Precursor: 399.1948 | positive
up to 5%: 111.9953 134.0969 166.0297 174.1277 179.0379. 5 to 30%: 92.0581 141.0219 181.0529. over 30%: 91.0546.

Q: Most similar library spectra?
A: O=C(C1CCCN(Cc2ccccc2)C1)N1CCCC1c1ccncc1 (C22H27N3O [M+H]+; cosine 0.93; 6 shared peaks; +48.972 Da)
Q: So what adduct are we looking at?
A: [M+H]+
Q: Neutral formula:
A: C22H27ClN4O
Q: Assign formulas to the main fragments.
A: 181.0529 C9H10ClN2+, 174.1277 C12H16N+, 141.0219 C6H6ClN2+, 111.9953 C5H3ClN+, 91.0546 C7H7+
Q: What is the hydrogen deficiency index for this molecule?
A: 11
Q: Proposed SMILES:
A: O=C(NC1CCN(c2ncccc2Cl)C1)C1CCCN(Cc2ccccc2)C1
Q: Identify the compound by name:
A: 1-benzyl-N-[1-(3-chloropyridin-2-yl)pyrrolidin-3-yl]piperidine-3-carboxamide
Q: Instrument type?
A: Bruker timsTOF Pro 2
Q: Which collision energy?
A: 60 eV
Q: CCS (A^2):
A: 199.5
